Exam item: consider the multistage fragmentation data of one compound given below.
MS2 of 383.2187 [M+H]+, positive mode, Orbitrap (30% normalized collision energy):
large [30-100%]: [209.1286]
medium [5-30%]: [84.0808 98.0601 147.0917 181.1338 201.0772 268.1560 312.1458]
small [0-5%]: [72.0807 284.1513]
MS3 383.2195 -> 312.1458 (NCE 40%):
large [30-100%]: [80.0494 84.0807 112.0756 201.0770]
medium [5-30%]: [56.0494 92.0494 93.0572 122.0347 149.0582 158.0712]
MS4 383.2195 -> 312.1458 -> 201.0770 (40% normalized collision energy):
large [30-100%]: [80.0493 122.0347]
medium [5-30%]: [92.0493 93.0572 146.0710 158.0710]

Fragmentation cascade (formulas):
C20H27N6O2+ -(C4H9N)-> C16H18N5O2+ -(C6H9NO)-> C10H9N4O+
Elemental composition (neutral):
C20H26N6O2
What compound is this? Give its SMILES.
O=C(Nc1cnn(Cc2ccncc2)c1)C1CCCN(C(=O)N2CCCC2)C1
